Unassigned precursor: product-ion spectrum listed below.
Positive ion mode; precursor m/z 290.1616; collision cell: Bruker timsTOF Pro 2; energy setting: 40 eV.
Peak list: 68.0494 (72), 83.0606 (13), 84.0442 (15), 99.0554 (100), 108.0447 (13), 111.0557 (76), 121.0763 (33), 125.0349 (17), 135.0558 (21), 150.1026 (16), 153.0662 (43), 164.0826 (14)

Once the [M+H]+ adduct is accounted for, M = 290.1616 - 1.0073 = 289.1543 Da.
Taking C14H19N5O2 from the 11 candidates at 10 ppm (+1.6 ppm error, RDBE 8).
So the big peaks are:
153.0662 C7H9N2O2+, loss of C7H11N3
121.0763 C7H9N2+, loss of C7H11N3O2
111.0557 C5H7N2O+, loss of C9H13N3O
99.0554 C4H7N2O+, loss of C10H13N3O
68.0494 C4H6N+, loss of C10H14N4O2
Fragment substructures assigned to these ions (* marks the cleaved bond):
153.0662 *CCC(=O)Nc1cc(C)on1
121.0763 *CC(C*)n1cc(C)cn1
99.0554 *Nc1cc(C)on1
68.0494 *CN1CC(*)C1
Compound: Cc1cnn(C2CN(CCC(=O)Nc3cc(C)on3)C2)c1; Formula: C14H19N5O2
